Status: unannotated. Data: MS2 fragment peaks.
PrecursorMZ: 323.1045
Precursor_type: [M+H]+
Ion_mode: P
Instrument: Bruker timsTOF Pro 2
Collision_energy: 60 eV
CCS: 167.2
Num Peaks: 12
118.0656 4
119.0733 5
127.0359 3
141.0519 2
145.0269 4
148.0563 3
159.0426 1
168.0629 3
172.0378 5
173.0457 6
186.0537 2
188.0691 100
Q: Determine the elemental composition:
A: C13H17F3N2O2S
Q: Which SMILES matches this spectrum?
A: CCS(=O)(=O)N1CCN(c2cccc(C(F)(F)F)c2)CC1
